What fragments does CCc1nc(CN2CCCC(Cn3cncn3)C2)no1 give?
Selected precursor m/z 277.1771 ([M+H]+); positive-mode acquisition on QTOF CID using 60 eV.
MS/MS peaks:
65.0389 154
67.0549 420
68.0500 87
70.0407 220
77.0388 272
79.0545 559
80.0506 181
81.0449 93
81.0702 323
82.0409 57
82.0666 251
91.0550 57
93.0578 80
94.0657 432
95.0736 317
108.0561 442
108.0817 228
109.0643 62
110.0974 999
136.0876 343
CCS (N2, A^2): 162.3
